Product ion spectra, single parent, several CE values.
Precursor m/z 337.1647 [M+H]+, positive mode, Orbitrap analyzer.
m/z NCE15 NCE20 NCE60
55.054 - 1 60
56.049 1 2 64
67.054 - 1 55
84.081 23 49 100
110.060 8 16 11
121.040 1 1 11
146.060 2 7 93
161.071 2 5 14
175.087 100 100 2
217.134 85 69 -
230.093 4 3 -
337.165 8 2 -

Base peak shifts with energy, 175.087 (C10H11N2O+) first, then 84.081 (C5H10N+) at the top of the ramp.
- Write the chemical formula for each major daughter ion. 217.134 C13H17N2O+, 175.087 C10H11N2O+, 161.071 C9H9N2O+, 146.060 C9H8NO+, 121.040 C6H5N2O+, 110.060 C6H8NO+, 84.081 C5H10N+, 67.054 C5H7+
- From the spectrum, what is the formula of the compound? C19H20N4O2
- Structure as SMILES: Cc1cccc(NC(=O)N2CCC(Oc3ncccc3C#N)CC2)c1
